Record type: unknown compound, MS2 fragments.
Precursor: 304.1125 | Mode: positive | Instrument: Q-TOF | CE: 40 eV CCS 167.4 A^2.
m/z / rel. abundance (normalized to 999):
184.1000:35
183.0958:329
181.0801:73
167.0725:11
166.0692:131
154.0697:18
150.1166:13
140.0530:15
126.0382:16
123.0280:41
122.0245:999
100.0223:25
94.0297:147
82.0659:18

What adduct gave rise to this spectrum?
[M+H]+
What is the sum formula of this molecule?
C15H17N3O2S
Resolved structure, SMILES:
Cc1csc(C2CCN(C(=O)c3ccc(O)nc3)CC2)n1
Exam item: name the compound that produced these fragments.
5-[4-(4-methyl-1,3-thiazol-2-yl)piperidine-1-carbonyl]pyridin-2-ol
